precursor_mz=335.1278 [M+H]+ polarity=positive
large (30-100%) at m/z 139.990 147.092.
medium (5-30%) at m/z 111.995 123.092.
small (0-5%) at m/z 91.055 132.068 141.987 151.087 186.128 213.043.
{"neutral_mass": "334.1197", "candidate_formulas": "C14H18N6O2S (-2.0 ppm), C16H19ClN4O2 (+2.6 ppm), C12H12F2N10 (-2.8 ppm), C14H15F5N4 (-3.5 ppm), C15H20F2O6 (-6.8 ppm); 76 CHNOPSFCl formulas within 10 ppm", "formula": "C16H19ClN4O2", "fragments": "151.087 C8H11N2O+, 147.092 C9H11N2+, 139.990 C6H3ClNO+, 123.092 C7H11N2+, 111.995 C5H3ClN+", "groups": "amide; methoxy; pyridine; pyrrolidine; imidazole; aryl chloride", "smiles": "COC1CC(c2nc(C)c(C)[nH]2)N(C(=O)c2ccncc2Cl)C1", "instrument": "Bruker timsTOF Pro 2", "collision_energy": "40 eV"}
